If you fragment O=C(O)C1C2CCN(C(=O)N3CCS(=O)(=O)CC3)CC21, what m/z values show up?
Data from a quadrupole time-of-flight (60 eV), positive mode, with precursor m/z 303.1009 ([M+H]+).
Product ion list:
   Product m/z        rel_int            ion
--------------------------------------------
       77.0393            100          C6H5+
       79.0550             76          C6H7+
       80.0505              8         C5H6N+
       81.0575              6         C5H7N+
       82.0661              8         C5H8N+
       94.0658             10         C6H8N+
       96.0815             15        C6H10N+
      122.0609             11        C7H8NO+
